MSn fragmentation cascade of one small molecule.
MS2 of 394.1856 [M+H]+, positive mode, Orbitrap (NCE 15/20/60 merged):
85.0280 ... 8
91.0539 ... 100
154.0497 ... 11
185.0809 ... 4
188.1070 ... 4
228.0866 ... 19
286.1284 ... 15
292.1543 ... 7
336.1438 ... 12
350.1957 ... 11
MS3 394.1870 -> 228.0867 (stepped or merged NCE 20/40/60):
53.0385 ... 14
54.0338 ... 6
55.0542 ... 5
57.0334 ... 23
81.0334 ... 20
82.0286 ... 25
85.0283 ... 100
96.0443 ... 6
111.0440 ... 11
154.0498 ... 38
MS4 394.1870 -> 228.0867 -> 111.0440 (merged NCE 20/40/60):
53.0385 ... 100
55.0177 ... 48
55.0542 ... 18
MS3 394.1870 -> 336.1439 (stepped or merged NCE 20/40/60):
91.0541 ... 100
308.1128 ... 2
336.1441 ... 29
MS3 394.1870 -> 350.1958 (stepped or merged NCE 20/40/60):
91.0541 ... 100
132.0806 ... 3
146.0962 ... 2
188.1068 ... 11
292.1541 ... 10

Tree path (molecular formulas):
C20H28NO7+ -(C10H14O2)-> C10H14NO5+ -(C4H7NO3)-> C6H7O2+
C20H28NO7+ -(C3H6O)-> C17H22NO6+
C20H28NO7+ -(CO2)-> C19H28NO5+
What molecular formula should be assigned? C20H27NO7. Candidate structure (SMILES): CCOC(=O)COC1CC(NC(=O)OCc2ccccc2)C2OC(C)(C)OC12.
